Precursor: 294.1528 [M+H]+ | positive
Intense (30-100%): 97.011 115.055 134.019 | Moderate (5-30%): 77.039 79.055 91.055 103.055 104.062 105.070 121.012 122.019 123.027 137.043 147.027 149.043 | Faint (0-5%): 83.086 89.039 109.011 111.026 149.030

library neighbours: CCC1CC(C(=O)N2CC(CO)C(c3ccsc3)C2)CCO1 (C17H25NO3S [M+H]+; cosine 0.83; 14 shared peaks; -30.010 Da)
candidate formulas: C14H17F2N5 (+1.1 ppm), C16H23NO2S (+2.0 ppm), C13H21F2NO4 (+5.7 ppm); 14 CHNOPSFCl formulas within 10 ppm
formula: C16H23NO2S
fragments: 134.019 C8H6S+; 123.027 C7H7S+; 97.011 C5H5S+; 79.055 C6H7+; 77.039 C6H5+
rdbe: 6
smiles: CC(C)(C(=O)N1CC(CO)C(c2ccsc2)C1)C1CC1
instrument: Bruker timsTOF Pro 2
collision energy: 60 eV
ccs: 169.6
